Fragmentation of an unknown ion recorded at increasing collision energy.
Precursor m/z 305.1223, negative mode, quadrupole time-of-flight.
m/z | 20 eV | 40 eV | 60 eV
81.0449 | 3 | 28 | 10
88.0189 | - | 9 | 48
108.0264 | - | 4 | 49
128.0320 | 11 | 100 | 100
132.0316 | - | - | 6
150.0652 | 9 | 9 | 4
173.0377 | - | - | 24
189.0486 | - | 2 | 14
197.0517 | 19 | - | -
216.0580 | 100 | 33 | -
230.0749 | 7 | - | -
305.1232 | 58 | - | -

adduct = [M-H]-
formula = C15H16F2N4O
name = 1-(2,5-difluorophenyl)-4-(3-methyl-1H-pyrazole-5-carbonyl)piperazine
smiles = Cc1cc(C(=O)N2CCN(c3cc(F)ccc3F)CC2)[nH]n1
